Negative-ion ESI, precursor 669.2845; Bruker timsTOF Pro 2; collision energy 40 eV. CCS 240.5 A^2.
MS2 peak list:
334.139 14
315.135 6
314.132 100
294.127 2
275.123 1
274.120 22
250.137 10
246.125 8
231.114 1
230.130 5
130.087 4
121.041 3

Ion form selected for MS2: [2M-H]-
Q: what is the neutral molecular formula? C14H20F3N3O3
Substructures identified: carboxylic acid; amide; imidazole; trifluoromethyl
What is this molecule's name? (2S)-4-methyl-2-[4,4,4-trifluoro-3-(1-methyl-1H-imidazol-2-yl)butanamido]pentanoic acid
Structure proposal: c1cnc(C(CC(=O)NC(CC(C)C)C(=O)O)C(F)(F)F)n1C
